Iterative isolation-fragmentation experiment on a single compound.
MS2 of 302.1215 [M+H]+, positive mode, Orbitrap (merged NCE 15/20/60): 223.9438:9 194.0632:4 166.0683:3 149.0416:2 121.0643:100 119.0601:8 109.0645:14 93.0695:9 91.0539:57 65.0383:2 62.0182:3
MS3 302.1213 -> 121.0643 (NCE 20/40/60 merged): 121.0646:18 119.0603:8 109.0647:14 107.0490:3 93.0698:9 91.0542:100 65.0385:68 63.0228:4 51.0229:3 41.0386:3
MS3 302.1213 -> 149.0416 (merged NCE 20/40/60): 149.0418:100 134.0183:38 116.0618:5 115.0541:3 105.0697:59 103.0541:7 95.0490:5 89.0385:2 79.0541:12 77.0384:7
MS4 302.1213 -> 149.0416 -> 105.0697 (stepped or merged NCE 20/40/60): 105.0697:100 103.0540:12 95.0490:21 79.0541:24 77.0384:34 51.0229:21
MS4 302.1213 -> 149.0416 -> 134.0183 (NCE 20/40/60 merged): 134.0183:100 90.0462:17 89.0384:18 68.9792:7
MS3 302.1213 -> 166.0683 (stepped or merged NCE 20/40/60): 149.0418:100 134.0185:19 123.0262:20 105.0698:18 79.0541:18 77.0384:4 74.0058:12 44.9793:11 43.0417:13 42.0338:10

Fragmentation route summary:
C17H20NO2S+ -(C9H11NOS)-> C8H9O+
C17H20NO2S+ -(C8H11NO2)-> C9H9S+ -(CS)-> C8H9+
C17H20NO2S+ -(C8H11NO2)-> C9H9S+ -(CH3)-> C8H6S+
C17H20NO2S+ -(C8H8O2)-> C9H12NS+
Formula:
C17H19NO2S
Report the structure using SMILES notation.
COc1ccccc1CNC(=O)CSc1ccc(C)cc1
